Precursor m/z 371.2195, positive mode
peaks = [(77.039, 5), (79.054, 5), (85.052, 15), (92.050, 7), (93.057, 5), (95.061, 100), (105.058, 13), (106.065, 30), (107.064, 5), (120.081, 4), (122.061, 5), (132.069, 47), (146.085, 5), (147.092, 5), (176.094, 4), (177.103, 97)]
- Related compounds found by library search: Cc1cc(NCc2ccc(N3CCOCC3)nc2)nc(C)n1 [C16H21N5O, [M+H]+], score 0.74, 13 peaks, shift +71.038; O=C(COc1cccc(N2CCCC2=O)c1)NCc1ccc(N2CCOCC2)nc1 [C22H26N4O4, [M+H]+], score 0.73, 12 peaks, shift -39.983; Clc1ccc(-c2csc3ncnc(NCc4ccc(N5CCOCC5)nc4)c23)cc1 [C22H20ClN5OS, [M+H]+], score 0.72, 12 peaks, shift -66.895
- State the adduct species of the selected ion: [M+H]+
- Formula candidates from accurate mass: C16H35FN2O2S2 (-0.5 ppm), C19H26N6O2 (+1.3 ppm), C11H31ClN10S (-5.4 ppm); 51 CHNOPSFCl formulas within 10 ppm
- Elemental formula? C19H26N6O2
- Major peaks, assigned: 177.103 C10H13N2O+, 132.069 C8H8N2+, 95.061 C5H7N2+
- Which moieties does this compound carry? urea, pyridine, morpholine, imidazole
- Resolved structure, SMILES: Cn1ccnc1CN(C(=O)NCc1ccc(N2CCOCC2)nc1)C1CC1
- Any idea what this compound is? 3-cyclopropyl-3-[(1-methyl-1H-imidazol-2-yl)methyl]-1-{[6-(morpholin-4-yl)pyridin-3-yl]methyl}urea
- Which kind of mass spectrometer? Bruker timsTOF Pro 2
- Which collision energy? 60 eV
- CCS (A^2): 197.6
